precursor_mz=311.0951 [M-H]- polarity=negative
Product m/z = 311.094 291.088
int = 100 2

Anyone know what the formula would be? C16H13FN4O2. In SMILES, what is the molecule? c1(Nc2nc(Nc3cccc(O)c3)ncc2F)cccc(O)c1. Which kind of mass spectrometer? Orbitrap ID-X. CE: NCE 20.
